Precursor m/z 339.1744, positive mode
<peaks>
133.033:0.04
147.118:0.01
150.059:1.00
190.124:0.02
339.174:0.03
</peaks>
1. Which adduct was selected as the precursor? [M+H]+
2. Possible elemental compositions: C17H26N2O3S (+2.1 ppm), C12H27ClN6OS (+4.6 ppm), C14H30N2O3S2 (-7.9 ppm), C14H28Cl2N4O (+9.2 ppm); 44 CHNOPSFCl formulas within 10 ppm
3. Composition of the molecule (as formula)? C17H26N2O3S
4. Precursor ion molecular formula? C17H27N2O3S+
5. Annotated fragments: 150.059 C5H12NO2S+, 133.033 C5H9O2S+
6. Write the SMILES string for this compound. N(CC(C)(C)c1ccc(C)cc1)C(=O)NCC1(S(C)(=O)=O)CC1
7. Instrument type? Bruker timsTOF Pro 2
8. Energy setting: 20 eV
9. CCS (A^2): 175.8
